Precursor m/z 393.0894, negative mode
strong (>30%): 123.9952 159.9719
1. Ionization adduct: [M-H]-
2. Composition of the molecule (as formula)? C18H20Cl2N4O2
3. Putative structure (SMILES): Cc1nn(C)cc1C(=O)N1CCCCC1C(=O)Nc1ccc(Cl)cc1Cl
4. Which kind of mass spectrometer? Bruker timsTOF Pro 2
5. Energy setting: 60 eV
6. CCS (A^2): 192.9
